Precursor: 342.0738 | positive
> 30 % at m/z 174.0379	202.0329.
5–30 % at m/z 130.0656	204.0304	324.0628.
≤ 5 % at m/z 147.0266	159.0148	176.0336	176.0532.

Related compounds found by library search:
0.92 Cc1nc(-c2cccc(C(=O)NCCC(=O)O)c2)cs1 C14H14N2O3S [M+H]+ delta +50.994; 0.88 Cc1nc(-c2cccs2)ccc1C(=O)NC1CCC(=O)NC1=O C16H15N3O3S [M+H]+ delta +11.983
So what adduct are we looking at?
[M+H]+
Formula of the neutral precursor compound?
C17H15N3OS2
Annotated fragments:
324.0628 C17H14N3S2+, 202.0329 C11H8NOS+, 176.0532 C10H10NS+, 174.0379 C10H8NS+
Output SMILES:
Cc1ccc(-c2nc(C(=O)Nc3nc4c(s3)CCC4)cs2)cc1
Chemical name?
N-{4H,5H,6H-cyclopenta[d][1,3]thiazol-2-yl}-2-(4-methylphenyl)-1,3-thiazole-4-carboxamide
MS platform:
Bruker timsTOF Pro 2
Collision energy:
40 eV
CCS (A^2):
184.4
